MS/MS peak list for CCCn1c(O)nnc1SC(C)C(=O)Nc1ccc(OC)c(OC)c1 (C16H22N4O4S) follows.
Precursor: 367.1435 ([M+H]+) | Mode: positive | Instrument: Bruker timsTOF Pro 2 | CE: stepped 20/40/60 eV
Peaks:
strong (>30%): 214.066
medium (5-30%): 85.040 134.061 [C8H8NO+] 144.023 [C4H6N3OS+] 149.084 162.056 [C9H8NO2+] 172.018 177.079 186.070 [C7H12N3OS+] 208.098 [C11H14NO3+] 367.144 [C16H23N4O4S+]
weak (<5%): 180.103 [C10H14NO2+]
Ion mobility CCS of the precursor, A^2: 191.2
